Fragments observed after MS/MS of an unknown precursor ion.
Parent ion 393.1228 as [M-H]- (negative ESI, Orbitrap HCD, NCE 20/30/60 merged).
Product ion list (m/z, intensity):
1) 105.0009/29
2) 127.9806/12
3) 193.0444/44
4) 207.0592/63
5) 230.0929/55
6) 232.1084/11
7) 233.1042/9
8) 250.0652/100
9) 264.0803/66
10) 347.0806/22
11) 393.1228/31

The [M-H]- assignment implies a neutral mass of 393.1228 + 1.0073 = 394.1301 Da.
The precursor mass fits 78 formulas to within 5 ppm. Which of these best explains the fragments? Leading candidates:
C11H23N8O4PS 0.0 ppm, 100%
C12H23ClN8O3S -0.4 ppm, 87%
C13H26F3N2O4PS -0.6 ppm, 85%
C15H24F2N4O2S2 -2.0 ppm, 87%
C17H22N4O5S -2.6 ppm, 100%
Tied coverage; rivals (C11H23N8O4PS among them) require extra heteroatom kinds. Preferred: C17H22N4O5S, -2.6 ppm, RDBE 9.
Candidate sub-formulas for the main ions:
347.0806 C15H15N4O4S-, loss of ethanol (C2H6O)
264.0803 C12H14N3O2S-, loss of C5H7NO3
250.0652 C11H12N3O2S-, loss of C6H9NO3
127.9806 C4H2NO2S-, loss of C13H19N3O3
These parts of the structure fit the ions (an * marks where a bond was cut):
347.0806 *C(=O)CNC(=O)CSc1c(CC)cnc2c1c(=O)n(C)c(=O)n2C
264.0803 *CSc1c(CC)cnc2c1c(=O)n(C)c(=O)n2C
250.0652 *Sc1c(CC)cnc2c1c(=O)n(C)c(=O)n2C
127.9806 *SCC(=O)NCC(*)=O
Structure: CCOC(=O)CNC(=O)CSc1c(CC)cnc2c1c(=O)n(C)c(=O)n2C (C17H22N4O5S).
